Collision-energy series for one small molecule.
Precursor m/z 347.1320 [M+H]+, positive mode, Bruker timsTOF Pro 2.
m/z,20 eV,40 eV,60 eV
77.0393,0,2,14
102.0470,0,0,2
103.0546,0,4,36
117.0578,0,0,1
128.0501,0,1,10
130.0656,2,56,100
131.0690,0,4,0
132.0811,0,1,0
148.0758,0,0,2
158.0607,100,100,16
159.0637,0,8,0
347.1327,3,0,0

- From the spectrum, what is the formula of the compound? C17H16F2N4O2
- In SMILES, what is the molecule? Cn1ccc2c(C(=O)NC3(c4noc(C(F)F)n4)CCC3)cccc21
